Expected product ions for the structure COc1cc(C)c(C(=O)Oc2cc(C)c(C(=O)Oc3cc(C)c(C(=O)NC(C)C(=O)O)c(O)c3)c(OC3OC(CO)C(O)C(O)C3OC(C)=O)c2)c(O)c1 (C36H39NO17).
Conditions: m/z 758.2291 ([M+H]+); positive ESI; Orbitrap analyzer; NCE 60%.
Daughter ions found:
69.0332 17 C4H5O+
81.0333 6 C5H5O+
85.0282 15 C4H5O2+
97.0282 14 C5H5O2+
99.0442 4 C5H7O2+
109.0283 23 C6H5O2+
109.0650 5 C7H9O+
127.0390 9 C6H7O3+
145.0500 5 C6H9O4+
151.0390 32 C8H7O3+
165.0548 100 C9H9O3+
